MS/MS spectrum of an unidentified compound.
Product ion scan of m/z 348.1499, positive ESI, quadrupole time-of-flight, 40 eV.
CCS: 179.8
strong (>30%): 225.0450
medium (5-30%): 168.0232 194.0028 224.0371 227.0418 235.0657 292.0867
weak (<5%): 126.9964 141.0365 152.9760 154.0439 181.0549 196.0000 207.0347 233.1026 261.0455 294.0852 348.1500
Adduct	[M+H]+
Formula	C16H21N5O2S
Smiles	N#CCCCSc1nc(C)nc2c1c(=O)n(C)c(=O)n2CC(C)C
